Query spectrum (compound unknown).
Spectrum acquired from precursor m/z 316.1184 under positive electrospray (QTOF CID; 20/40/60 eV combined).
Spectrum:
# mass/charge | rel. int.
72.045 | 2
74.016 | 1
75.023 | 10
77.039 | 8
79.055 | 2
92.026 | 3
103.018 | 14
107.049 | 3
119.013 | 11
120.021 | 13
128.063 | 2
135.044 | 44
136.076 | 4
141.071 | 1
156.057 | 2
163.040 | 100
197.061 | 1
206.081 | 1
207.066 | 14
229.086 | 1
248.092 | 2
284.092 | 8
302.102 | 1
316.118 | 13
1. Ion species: [M+H]+
2. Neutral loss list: CH4O (methanol) to 284.092
3. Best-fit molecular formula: C17H17NO5
4. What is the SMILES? O1CCN(C(=O)c2cccc(C(=O)OC)c2)CC1c1ccco1
